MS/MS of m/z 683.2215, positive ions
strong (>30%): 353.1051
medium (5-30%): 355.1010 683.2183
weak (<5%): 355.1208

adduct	[2M+Na]+
formula	C16H18N4O2S
instrument	Bruker timsTOF Pro 2
collision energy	20 eV
ccs	273.2
